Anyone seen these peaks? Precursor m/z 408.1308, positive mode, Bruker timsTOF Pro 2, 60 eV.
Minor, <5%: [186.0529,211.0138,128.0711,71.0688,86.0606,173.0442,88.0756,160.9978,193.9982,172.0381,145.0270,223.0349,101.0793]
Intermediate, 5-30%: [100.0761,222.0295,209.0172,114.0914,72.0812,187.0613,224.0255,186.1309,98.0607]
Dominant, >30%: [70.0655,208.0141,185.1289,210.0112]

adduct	[M+H]+
neutral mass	407.1224
precursor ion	C17H22ClF3N3O3+
diagnostic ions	100.0761 = methylene-morpholinium
formula	C17H21ClF3N3O3
groups	amide, tertiary amine, benzene ring, morpholine, trifluoromethyl, aryl chloride
smiles	CC(C(=O)Nc1ccc(Cl)c(C(F)(F)F)c1)N(C)CC(=O)N1CCOCC1
name	N-[4-chloro-3-(trifluoromethyl)phenyl]-2-{methyl[2-(morpholin-4-yl)-2-oxoethyl]amino}propanamide
